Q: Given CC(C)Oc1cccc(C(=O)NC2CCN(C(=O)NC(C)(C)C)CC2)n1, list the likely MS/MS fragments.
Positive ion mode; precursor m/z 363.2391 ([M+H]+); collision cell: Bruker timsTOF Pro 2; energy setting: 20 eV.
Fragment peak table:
peaks = [(363.239,0.42),(321.192,0.08),(307.177,0.86),(290.150,0.59),(265.130,0.51),(264.171,1.00),(248.104,0.89),(246.161,0.11),(222.124,0.75),(84.082,0.12)]
CCS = 192.8
